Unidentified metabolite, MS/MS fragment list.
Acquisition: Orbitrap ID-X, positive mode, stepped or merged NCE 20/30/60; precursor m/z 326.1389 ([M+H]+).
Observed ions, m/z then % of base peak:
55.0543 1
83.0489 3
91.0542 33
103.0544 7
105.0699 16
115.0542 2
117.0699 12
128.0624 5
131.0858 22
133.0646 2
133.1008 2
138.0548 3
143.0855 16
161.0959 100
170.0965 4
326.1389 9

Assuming [M+H]+, what neutral mass results? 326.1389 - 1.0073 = 325.1316 Da.
Candidates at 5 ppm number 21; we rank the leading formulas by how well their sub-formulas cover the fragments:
C19H19NO4 +0.7 ppm, 100%
C12H19N7O2S -1.4 ppm, 100%
C16H20FNO5 -2.9 ppm, 100%
Tie-break: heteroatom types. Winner C19H19NO4 (+0.7 ppm, RDBE 11); runner-up C12H19N7O2S needs more element kinds.
Annotated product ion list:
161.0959 C11H13O+, loss of C8H7NO3
143.0855 C11H11+, loss of C8H9NO4
131.0858 C10H11+, loss of C9H9NO4
117.0699 C9H9+, loss of C10H11NO4
105.0699 C8H9+, loss of C11H11NO4
103.0544 C8H7+, loss of C11H13NO4
91.0542 C7H7+, loss of C12H13NO4
Substructures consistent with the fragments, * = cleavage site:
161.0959 *C1(c2ccccc2)CCOCC1
Pretty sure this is O=C(Nc1ccc2c(c1)OCO2)C1(c2ccccc2)CCOCC1 - formula checks out as C19H19NO4.
